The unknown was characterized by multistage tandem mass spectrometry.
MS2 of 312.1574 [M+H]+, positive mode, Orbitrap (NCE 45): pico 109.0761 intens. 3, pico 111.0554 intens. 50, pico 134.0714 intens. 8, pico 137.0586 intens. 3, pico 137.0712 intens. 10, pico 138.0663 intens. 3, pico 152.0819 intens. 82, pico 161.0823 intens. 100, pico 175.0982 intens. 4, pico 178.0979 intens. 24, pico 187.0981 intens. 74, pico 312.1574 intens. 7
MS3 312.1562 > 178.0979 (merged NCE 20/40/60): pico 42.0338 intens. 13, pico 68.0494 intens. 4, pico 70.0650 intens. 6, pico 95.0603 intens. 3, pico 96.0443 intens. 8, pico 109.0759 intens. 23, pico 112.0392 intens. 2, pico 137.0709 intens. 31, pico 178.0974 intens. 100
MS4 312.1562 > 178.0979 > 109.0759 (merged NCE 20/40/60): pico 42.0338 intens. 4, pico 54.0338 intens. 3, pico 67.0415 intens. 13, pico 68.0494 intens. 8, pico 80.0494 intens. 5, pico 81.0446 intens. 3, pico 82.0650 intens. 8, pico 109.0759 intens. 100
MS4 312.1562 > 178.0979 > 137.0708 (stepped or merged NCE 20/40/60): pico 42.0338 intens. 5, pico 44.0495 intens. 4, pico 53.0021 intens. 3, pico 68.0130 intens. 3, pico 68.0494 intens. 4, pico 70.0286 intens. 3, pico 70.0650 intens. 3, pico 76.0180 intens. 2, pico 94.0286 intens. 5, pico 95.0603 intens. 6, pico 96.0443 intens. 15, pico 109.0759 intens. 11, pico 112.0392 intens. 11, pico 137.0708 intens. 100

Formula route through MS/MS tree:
C15H18N7O+ -(C6H6N4)-> C9H12N3O+ -(C2H3N)-> C7H9N2O+
{"formula": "C15H17N7O", "smiles": "COc1cc(N2CCN(c3ccn4nccc4n3)CC2)ncn1"}
